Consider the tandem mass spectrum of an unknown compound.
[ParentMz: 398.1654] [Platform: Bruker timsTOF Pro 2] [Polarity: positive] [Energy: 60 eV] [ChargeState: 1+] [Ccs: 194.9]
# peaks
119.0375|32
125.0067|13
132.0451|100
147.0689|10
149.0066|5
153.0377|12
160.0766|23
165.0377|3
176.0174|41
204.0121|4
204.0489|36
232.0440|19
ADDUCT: [M+H]+
FORMULA: C20H23N5O2S
SMILES: CCOc1ccc(-c2nc(C(=O)N3CCCC(Cn4ccnn4)C3)cs2)cc1
